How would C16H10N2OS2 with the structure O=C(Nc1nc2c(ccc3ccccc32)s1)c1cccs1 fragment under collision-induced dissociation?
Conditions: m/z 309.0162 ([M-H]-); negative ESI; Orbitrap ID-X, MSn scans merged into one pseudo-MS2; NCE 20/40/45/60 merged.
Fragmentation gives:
{"msms": [[56.9800, 3], [57.9753, 3], [82.9956, 93, "C4H3S-"], [198.0255, 16, "C11H6N2S-"], [199.0333, 6, "C11H7N2S-"], [225.0127, 3, "C12H5N2OS-"], [239.9946, 2], [266.0102, 2], [309.0161, 100, "C16H9N2OS2-"]]}
